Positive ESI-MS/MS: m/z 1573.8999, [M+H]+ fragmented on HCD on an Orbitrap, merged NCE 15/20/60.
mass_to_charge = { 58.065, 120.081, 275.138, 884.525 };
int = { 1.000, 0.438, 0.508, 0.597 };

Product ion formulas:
275.138 C15H19N2O3+; 120.081 C8H10N+
Informative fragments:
120.081 = phenylalanine immonium
Based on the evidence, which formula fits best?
C77H120N16O19
How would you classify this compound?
Organic acids and derivatives > Carboxylic acids and derivatives > Amino acids, peptides, and analogues
NP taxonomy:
Amino acids and Peptides; Oligopeptides
Groups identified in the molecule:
amide, alcohol, benzene ring, pyrrolidine
Connectivity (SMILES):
C(C)(C)(NC(=O)C(C)(C)NC(=O)C(C)(C)NC(=O)C(Cc1ccccc1)NC(C)=O)C(=O)NC(C(=O)NCC(=O)NC(CC(C)C)C(=O)NC(C)(C)C(=O)NC(C)(C)C(=O)N1CC(O)CC1C(=O)NC(CCC(N)=O)C(=O)NC(C)(CC)C(=O)N1CC(O)CC1C(=O)NC(C)(C)C(=O)NC(CO)Cc1ccccc1)C(C)C
Identified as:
Emerimicin IV
Source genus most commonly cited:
Emericellopsis
